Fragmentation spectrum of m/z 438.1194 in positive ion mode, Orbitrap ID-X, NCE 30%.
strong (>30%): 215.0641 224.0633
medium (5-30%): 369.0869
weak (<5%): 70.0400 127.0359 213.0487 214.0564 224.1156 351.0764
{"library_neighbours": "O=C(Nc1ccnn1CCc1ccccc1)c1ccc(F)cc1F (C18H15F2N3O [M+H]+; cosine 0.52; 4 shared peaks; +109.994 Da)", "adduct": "[M+H]+", "neutral_mass": "437.1122", "formula": "C22H17F2N5OS", "fragments": "369.0869 C20H15F2N2OS+; 224.0633 C10H8F2N3O+; 215.0641 C12H11N2S+", "class": "Benzene and substituted derivatives / Phenylpropanes", "smiles": "c1sc(C(C)C(O)(Cn2cncn2)c2cc(F)ccc2F)nc1-c1ccc(C#N)cc1", "name": "Isavuconazole"}
